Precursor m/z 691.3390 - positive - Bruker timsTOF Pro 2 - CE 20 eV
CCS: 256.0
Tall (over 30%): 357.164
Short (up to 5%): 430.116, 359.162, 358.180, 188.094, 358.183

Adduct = [2M+Na]+
Formula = C15H22N6O3
Precursor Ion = C30H44N12NaO6+
Groups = methoxy; urea; pyrrolidine; pyrazole
Smiles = CC(C)n1nccc1NC(=O)N1CC(OC)CC1c1nc(C)no1
